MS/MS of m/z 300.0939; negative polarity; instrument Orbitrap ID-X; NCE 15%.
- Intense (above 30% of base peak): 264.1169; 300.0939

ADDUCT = [M+Cl]-
FORMULA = C13H19N3OS
SMILES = CC(C)(C)CC(O)CNc1ncnc2ccsc12
